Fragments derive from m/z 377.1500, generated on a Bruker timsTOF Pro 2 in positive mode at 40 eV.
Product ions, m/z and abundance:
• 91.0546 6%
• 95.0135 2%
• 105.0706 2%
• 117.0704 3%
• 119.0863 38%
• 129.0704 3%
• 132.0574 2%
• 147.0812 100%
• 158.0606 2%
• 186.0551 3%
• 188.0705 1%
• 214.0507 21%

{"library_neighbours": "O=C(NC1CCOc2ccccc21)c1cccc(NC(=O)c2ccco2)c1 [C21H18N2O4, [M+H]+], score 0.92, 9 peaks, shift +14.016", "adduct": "[M+H]+", "formula": "C22H20N2O4", "fragments": "214.0507 C12H8NO3+, 147.0812 C10H11O+, 119.0863 C9H11+", "diagnostic_ions": "91.0546 = benzyl/tropylium", "smiles": "C1(NC(=O)c2cccc(NC(=O)c3ccco3)c2)CCOc2c(C)cccc21"}
